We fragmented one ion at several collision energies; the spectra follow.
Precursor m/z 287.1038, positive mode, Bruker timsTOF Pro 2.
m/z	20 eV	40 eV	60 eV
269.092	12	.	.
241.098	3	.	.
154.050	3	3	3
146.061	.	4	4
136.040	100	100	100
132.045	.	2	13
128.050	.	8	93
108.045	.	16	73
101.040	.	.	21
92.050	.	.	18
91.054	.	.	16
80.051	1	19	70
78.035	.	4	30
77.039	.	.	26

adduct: [M+H]+
formula: C15H14N2O4
smiles: O=C(O)Cc1ccccc1NC(=O)c1coc(C2CC2)n1
